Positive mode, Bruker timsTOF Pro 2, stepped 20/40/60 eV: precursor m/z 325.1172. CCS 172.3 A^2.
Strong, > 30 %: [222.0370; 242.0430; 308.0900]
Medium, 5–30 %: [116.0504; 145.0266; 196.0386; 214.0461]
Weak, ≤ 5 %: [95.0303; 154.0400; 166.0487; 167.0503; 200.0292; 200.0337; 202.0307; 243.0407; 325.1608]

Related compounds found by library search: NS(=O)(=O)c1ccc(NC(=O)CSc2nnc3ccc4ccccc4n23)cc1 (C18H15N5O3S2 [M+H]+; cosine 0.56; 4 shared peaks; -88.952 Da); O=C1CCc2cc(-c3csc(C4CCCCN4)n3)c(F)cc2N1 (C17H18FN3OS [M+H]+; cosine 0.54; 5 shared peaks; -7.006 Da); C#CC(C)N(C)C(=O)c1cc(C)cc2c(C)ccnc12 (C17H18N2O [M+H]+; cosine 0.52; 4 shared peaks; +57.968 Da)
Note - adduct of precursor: [M+NH4]+
Neutral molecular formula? C16H12F3NO2
Determine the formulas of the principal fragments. 308.0900 C16H13F3NO2+; 242.0430 C11H7F3NO2+; 222.0370 C11H6F2NO2+
Determine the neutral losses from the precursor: H3N (ammonia from the adduct) to 308.0900
Proposed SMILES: O=C1C2C3C=CC(C3)C2C(=O)N1c1cccc(C(F)(F)F)c1
